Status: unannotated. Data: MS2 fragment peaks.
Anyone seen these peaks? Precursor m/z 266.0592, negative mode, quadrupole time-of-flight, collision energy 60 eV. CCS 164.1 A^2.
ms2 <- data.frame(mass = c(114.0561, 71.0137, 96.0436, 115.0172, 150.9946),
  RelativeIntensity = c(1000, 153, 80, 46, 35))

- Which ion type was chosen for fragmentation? [M-H]-
- So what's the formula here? C13H14ClNO3
- Structural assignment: O=C(Cc1cccc(Cl)c1)NC1CC(C(=O)O)C1
- What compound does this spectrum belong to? (1s,3s)-3-[2-(3-chlorophenyl)acetamido]cyclobutane-1-carboxylic acid
